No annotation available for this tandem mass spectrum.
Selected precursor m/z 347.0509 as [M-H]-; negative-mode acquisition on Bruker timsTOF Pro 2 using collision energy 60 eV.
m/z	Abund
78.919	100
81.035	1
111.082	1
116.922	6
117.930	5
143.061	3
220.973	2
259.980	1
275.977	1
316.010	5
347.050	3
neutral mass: 348.0586
diagnostic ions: 78.919 = bromide
formula: C15H17BrN4O
groups: amide, primary amine, benzene ring, pyrrolidine, pyrazole, aryl bromide
smiles: C(=O)(c1[nH]nc(-c2ccccc2)c1Br)N1CCC(CN)C1
